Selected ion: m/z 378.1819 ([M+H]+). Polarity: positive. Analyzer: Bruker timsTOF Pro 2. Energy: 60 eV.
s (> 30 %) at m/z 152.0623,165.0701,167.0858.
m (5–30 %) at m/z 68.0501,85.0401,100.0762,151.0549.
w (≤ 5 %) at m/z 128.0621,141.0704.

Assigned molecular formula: C22H23N3O3
Compound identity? 1-[(2R,4S)-4-methoxy-2-(5-methyl-1,3,4-oxadiazol-2-yl)pyrrolidin-1-yl]-2,2-diphenylethan-1-one
Structure, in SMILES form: COC1CC(c2nnc(C)o2)N(C(=O)C(c2ccccc2)c2ccccc2)C1
